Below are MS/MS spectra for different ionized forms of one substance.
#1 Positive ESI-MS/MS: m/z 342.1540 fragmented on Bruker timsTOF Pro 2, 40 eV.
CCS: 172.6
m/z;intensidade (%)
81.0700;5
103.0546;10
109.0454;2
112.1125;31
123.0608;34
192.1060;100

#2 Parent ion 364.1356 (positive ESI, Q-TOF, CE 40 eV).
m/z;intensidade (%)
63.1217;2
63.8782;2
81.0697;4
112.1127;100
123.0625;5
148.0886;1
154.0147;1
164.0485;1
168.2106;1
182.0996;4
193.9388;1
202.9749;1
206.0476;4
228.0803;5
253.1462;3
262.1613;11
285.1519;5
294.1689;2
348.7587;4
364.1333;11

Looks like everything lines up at 341.1467 from 342.1540 as [M+H]+, 341.1464 from 364.1356 as [M+Na]+ neutral.
Formula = C17H24FNO3S
Fragments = from the [M+Na]+ precursor, 112.1127 C7H14N+; 81.0697 C6H9+
Smiles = CN(C(=O)CCc1cccc(F)c1)C1CCCCC1S(C)(=O)=O
